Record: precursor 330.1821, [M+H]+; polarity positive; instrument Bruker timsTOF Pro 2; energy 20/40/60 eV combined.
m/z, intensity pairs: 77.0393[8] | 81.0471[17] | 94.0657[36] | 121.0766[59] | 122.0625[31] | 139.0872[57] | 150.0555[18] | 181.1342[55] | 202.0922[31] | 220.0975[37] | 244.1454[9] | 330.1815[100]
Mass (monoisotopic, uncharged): 329.1739
Q: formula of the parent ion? C18H24N3O3+
Product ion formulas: 244.1454 C14H18N3O+; 220.0975 C12H14NO3+; 181.1342 C10H17N2O+; 150.0555 C8H8NO2+; 139.0872 C7H11N2O+; 122.0625 C7H8NO+; 121.0766 C7H9N2+; 94.0657 C6H8N+
Formula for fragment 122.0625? C7H8NO+
From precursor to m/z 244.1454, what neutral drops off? C4H6O2
Hallmark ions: 77.0393 = phenyl
Identify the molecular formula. C18H23N3O3
Total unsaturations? 9
Which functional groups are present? amide, phenol, benzene ring, pyrazole
Proposed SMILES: Cc1ccc(O)c(NC(=O)C2CCOC2c2cnn(C(C)C)c2)c1
